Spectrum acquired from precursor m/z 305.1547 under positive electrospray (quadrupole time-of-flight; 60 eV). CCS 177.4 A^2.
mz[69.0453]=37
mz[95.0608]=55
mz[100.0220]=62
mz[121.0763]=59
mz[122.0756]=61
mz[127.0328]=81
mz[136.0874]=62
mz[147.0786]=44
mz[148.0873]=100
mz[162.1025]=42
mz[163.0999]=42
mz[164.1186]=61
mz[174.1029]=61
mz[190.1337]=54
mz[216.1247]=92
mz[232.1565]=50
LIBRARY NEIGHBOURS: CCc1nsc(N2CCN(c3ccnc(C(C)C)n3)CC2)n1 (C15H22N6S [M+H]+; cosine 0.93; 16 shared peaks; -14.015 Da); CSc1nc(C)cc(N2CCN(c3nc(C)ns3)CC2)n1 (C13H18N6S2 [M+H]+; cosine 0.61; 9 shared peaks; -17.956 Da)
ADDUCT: [M+H]+
FORMULA: C14H20N6S
SMILES: C1CN(c2ccnc(C(C)C)n2)CCN1c1nc(C)ns1
